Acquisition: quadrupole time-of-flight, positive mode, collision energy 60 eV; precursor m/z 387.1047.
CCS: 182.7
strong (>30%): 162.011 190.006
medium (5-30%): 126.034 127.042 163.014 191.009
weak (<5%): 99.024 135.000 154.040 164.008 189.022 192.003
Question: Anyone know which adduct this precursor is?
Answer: [M+H]+
Question: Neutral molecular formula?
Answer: C19H19ClN4OS
Question: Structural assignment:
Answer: Cc1nc(N2CCN(C(=O)c3ccc(Cl)c4cccnc34)CC2)sc1C
